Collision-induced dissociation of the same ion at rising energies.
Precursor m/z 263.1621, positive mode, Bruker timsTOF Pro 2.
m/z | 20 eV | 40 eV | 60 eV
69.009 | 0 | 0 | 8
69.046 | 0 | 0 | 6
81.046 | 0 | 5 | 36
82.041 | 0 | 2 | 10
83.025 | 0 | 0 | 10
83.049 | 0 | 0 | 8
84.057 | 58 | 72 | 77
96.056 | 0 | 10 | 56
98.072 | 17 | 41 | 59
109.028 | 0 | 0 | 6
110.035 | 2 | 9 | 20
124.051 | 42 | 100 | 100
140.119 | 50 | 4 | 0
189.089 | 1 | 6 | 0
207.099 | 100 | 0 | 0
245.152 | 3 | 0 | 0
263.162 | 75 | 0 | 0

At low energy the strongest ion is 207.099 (C8H11N6O+), but at high energy 124.051 (C5H6N3O+) outgrows it.
1. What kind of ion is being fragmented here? [M+H]+
2. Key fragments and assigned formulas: 207.099 C8H11N6O+; 140.119 C7H14N3+; 124.051 C5H6N3O+; 110.035 C4H4N3O+; 98.072 C4H8N3+; 96.056 C4H6N3+; 84.057 C3H6N3+; 82.041 C3H4N3+
3. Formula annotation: C12H18N6O
4. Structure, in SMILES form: Cc1cc(NC(=O)Nc2cnn(C(C)(C)C)c2)[nH]n1
